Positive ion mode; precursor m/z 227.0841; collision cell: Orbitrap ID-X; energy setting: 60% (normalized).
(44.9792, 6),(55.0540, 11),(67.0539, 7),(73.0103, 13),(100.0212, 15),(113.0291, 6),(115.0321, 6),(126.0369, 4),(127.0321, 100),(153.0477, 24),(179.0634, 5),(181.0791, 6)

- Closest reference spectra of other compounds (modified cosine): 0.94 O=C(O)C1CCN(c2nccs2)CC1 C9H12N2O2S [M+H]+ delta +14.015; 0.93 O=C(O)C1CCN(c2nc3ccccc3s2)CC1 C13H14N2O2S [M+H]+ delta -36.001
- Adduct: [M+H]+
- Enter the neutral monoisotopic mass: 226.0776
- Formulas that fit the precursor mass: C5H15ClN6S (+0.4 ppm), C9H16ClFO3 (-1.7 ppm), C12H15ClO2 (+3.4 ppm), C10H14N2O2S (-3.4 ppm), C8H8F2N6 (-4.5 ppm); 8 CHNOPSFCl formulas within 5 ppm
- Top-ranked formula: C10H14N2O2S
- Assign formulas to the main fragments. 153.0477 C7H9N2S+, 127.0321 C5H7N2S+, 100.0212 C4H6NS+, 67.0539 C5H7+, 55.0540 C4H7+
- RDBE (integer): 5
- Give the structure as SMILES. Cc1csc(N2CCC(C(=O)O)CC2)n1
